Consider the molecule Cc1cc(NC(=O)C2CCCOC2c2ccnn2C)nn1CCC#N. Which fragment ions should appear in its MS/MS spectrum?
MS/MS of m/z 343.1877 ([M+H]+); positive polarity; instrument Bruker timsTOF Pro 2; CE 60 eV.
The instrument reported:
- S (over 30%): 94.065; 95.061; 121.076; 124.051
- M (5 to 30%): 83.060; 98.072; 106.065; 119.061; 122.084; 132.068; 133.077; 167.118
